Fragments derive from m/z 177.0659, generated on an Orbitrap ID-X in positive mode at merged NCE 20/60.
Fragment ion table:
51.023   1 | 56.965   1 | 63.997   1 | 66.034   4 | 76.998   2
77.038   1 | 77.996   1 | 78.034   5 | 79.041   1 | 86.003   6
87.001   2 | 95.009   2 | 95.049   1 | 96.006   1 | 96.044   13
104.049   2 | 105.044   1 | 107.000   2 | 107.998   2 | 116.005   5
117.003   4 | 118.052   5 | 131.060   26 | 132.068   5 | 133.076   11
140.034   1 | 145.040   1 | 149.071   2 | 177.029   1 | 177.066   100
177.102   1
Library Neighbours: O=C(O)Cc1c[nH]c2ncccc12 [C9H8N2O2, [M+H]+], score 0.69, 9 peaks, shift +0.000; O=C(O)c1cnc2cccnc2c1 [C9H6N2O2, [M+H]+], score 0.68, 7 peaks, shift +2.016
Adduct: [M+H]+
Neutral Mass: 176.0586
Candidate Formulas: C9H8N2O2 (+0.3 ppm)
Formula: C9H8N2O2
Fragments: 133.076 C8H9N2+, 132.068 C8H8N2+, 131.060 C8H7N2+, 118.052 C7H6N2+
Smiles: Cc1cnc2cc(C(=O)O)ccn12
Name: 3-METHYLIMIDAZO[1,2-A]PYRIDINE-7-CARBOXYLIC ACID
